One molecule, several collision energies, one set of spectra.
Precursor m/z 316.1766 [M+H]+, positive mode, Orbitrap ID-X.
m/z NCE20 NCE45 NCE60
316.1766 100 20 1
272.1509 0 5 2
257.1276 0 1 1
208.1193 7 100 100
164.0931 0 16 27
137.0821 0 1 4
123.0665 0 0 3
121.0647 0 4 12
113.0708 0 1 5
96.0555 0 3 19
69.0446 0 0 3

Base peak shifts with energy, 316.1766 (C16H22N5O2+) first, then 208.1193 (C9H14N5O+) at the top of the ramp.
Formula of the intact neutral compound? C16H21N5O2. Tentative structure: COc1ccc(Cc2c(N)nc(N3CCOCC3)nc2N)cc1. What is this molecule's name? 6-amino-5-(4-methoxybenzyl)-2-(4-morpholinyl)-4-pyrimidinylamine.
